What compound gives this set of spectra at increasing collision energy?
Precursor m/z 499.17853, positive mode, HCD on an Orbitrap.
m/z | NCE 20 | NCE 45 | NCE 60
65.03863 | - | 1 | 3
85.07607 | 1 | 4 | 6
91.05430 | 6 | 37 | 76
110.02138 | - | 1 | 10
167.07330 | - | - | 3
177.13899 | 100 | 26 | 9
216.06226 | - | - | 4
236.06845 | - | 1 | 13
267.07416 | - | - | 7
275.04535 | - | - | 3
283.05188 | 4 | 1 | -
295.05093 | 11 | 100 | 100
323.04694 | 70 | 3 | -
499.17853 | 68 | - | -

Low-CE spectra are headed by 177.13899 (C11H17N2+); high-CE spectra are headed by 295.05093 (C14H10F3N2S+).
ADDUCT	[M+H]+
FORMULA	C26H25F3N4OS
NAME	1-(4-benzylpiperazin-1-yl)-2-[[4-(trifluoromethyl)-5,6-dihydrobenzo[h]quinazolin-2-yl]sulfanyl]ethanone
SMILES	O=C(CSc1nc2c(c(C(F)(F)F)n1)CCc1ccccc1-2)N1CCN(Cc2ccccc2)CC1
